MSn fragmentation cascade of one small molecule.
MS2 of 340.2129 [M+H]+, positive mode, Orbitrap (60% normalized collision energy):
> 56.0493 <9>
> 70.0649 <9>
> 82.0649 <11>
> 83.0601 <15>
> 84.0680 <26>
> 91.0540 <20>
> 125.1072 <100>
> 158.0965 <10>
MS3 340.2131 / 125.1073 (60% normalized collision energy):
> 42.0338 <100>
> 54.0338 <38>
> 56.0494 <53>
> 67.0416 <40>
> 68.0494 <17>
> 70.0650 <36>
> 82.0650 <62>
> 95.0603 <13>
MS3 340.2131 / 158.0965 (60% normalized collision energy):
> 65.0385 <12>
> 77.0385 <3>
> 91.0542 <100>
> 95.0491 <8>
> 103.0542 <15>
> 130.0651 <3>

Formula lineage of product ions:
C19H26N5O+, minus C12H13N3O gives C7H13N2+
C19H26N5O+, minus C8H14N4O gives C11H12N+
1. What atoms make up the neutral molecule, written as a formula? C19H25N5O
2. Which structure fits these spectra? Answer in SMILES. C1CN(C2CCN(C(=O)C(c3ccccc3)n3cccn3)C2)CCN1
